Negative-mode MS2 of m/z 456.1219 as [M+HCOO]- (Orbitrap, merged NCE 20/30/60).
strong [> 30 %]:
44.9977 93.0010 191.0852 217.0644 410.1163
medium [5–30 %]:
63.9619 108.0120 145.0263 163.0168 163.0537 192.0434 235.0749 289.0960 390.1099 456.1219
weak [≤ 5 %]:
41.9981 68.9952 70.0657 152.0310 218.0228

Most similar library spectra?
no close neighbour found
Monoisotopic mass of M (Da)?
411.1240
Which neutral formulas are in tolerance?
C16H21F4N3O3S (-0.7 ppm), C11H27FN3O8PS (-0.9 ppm), C13H25N5O6S2 (-2.3 ppm); 90 CHNOPSFCl formulas within 5 ppm
What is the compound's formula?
C16H21F4N3O3S
Determine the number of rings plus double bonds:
6
Structure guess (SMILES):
CCS(=O)(=O)N1CCC(NC(=O)NCc2ccc(F)cc2C(F)(F)F)CC1
